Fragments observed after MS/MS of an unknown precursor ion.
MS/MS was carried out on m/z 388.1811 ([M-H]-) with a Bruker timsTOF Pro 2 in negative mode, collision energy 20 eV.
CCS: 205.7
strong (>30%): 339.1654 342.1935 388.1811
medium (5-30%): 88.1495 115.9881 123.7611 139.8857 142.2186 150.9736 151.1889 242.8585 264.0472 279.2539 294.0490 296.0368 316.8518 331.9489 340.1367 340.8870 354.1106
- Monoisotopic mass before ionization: 389.1885
- What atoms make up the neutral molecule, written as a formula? C19H27N5O2S
- Index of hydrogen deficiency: 9
- Elucidated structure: CCc1ncc(C(=O)NCC2CC(=O)N(C(C)(C)C)C2c2cnn(C)c2)s1
